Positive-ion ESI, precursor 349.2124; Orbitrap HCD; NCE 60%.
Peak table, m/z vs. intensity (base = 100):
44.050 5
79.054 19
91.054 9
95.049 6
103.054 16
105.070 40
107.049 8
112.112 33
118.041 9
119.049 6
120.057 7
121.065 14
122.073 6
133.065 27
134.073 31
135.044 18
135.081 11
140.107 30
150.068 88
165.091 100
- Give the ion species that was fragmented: [M+H]+
- What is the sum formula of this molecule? C19H28N2O4
- Major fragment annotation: 165.091 C10H13O2+, 150.068 C9H10O2+, 105.070 C8H9+
- Inferred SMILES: COc1ccc(C(C)NC(=O)CN2CCCCCCC2=O)cc1OC
